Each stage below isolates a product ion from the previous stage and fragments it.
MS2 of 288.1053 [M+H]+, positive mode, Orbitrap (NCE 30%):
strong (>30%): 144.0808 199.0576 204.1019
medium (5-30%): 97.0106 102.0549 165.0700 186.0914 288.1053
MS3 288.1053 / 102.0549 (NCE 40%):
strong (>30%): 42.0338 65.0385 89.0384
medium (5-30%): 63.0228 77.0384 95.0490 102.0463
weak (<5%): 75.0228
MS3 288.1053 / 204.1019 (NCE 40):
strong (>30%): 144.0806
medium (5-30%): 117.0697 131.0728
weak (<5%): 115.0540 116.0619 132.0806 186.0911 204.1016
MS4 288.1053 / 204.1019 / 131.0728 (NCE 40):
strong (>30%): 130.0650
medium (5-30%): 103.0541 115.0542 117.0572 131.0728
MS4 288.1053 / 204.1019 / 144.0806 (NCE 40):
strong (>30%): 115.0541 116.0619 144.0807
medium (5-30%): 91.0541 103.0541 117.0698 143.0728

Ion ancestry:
C16H18NO2S+, minus C12H10S gives C4H8NO2+
C16H18NO2S+, minus C4H4S gives C12H14NO2+, minus C3H5O2 gives C9H9N+
C16H18NO2S+, minus C4H4S gives C12H14NO2+, minus C2H4O2 gives C10H10N+
Top-ranked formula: C16H17NO2S
What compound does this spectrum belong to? 3-(1-(Thiophen-2-yl)-3,4-dihydroisoquinolin-2(1h)-yl)propanoic acid
SMILES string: O=C(O)CCN1CCc2ccccc2C1c1cccs1
